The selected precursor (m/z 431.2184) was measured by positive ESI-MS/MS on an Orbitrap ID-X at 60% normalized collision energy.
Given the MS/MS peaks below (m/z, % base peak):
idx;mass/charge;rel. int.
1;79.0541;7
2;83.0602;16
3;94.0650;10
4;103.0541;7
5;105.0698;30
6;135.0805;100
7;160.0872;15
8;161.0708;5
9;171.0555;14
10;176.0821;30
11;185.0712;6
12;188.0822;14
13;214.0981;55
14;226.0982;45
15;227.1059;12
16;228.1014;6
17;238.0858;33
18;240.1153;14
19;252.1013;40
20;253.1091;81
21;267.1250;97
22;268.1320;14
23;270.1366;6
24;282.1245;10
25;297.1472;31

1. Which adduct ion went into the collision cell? [M+H]+
2. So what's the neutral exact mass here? 430.2117
3. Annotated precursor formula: C24H27N6O2+
4. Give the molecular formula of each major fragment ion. 226.0982 C13H12N3O+; 188.0822 C10H10N3O+; 176.0821 C9H10N3O+; 171.0555 C10H7N2O+; 160.0872 C9H10N3+; 135.0805 C9H11O+; 105.0698 C8H9+; 83.0602 C4H7N2+
5. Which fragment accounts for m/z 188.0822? C10H10N3O+
6. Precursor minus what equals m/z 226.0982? C11H15N3O
7. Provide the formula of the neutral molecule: C24H26N6O2
8. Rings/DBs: 15
9. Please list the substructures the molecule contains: methoxy; aniline nitrogen; benzene ring; pyridine; imidazole
10. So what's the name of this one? A beta 42-IN-2
11. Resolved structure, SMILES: COc1ccc(C(C)Nc2nnc(-c3ccc(-n4cnc(C)c4)c(OC)n3)cc2C)cc1
